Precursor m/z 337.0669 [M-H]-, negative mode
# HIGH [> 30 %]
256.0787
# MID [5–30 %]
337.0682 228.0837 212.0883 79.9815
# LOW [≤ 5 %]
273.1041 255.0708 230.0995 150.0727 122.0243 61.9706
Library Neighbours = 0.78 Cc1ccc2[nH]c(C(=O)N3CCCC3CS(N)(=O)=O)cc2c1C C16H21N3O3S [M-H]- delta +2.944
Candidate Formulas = C15H15FN2O4S (+1.5 ppm), C11H14N8OS2 (+2.9 ppm), C7H20ClFN6O2S2 (-5.9 ppm); 107 CHNOPSFCl formulas within 10 ppm
Formula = C15H15FN2O4S
Precursor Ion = C15H14FN2O4S-
Fragments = 256.0787 C15H11FNO2-; 228.0837 C14H11FNO-; 212.0883 C14H11FN-; 79.9815 H2NO2S-
Smiles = Cc1oc(S(N)(=O)=O)cc1C(=O)Nc1ccc(C2CC2)c(F)c1
Instrument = Bruker timsTOF Pro 2
Collision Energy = 20 eV
Ccs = 183.9
